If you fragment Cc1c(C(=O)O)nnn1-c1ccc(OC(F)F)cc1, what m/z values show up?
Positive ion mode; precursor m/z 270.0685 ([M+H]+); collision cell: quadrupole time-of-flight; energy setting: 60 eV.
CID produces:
157.053(173);146.060(231);128.050(196);119.049(111);118.065(268);117.058(290);102.047(146);95.030(999) C6H4F+;92.026(152);91.055(312);75.023(252) C6H3+;74.016(140)
Ion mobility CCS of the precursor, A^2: 157.3
